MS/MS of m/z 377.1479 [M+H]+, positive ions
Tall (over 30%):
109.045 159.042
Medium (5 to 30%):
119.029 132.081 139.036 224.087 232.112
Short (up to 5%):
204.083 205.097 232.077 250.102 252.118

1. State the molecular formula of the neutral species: C20H19F3N2O2
2. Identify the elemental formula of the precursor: C20H20F3N2O2+
3. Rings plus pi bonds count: 11
4. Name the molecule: N-(2,3-dihydro-1H-inden-5-yl)-N'-methyl-N'-{[2-(trifluoromethyl)phenyl]methyl}ethanediamide
5. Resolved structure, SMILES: c1(C(F)(F)F)ccccc1CN(C)C(=O)C(=O)Nc1ccc2c(c1)CCC2
6. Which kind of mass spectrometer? Bruker timsTOF Pro 2
7. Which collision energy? 60 eV
8. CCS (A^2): 183.4
